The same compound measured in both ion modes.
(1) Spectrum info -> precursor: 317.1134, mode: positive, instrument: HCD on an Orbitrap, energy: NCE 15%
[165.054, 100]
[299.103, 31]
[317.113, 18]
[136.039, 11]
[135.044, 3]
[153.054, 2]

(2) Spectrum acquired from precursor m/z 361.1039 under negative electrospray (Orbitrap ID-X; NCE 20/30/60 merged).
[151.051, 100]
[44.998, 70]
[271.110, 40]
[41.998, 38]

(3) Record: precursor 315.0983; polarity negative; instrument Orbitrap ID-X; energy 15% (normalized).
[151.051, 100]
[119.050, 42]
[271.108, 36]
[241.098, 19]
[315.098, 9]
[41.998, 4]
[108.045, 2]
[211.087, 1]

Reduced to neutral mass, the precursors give 316.1061 from 317.1134 as [M+H]+; 316.1057 from 361.1039 as [M+HCOO]-; 316.1056 from 315.0983 as [M-H]-.
Formula: C16H16N2O5
Fragments: from the [M+HCOO]- precursor, 271.110 C15H15N2O3-; 151.051 C7H7N2O2-; 44.998 CHO2-; 41.998 CNO-
Smiles: COc1ccc(C(=O)NCc2ccc(OC)c(C(=O)O)c2)cn1
